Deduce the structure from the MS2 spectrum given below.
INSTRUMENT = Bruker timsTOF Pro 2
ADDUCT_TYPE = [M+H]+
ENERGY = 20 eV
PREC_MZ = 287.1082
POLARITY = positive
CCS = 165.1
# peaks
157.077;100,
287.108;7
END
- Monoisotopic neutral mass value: 286.1001
- Which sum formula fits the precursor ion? C13H15N6S+
- Which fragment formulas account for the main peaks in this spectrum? 157.077 C10H9N2+
- Determine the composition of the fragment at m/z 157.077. C10H9N2+
- Neutral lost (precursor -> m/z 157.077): C3H6N4S
- Which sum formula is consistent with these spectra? C13H14N6S
- Total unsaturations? 10
- Identify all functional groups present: thioether, benzene ring, pyrazole
- Molecule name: 4-methyl-5-{[(1-phenyl-1H-pyrazol-3-yl)methyl]sulfanyl}-4H-1,2,4-triazol-3-amine
- What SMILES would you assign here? Cn1c(N)nnc1SCc1ccn(-c2ccccc2)n1
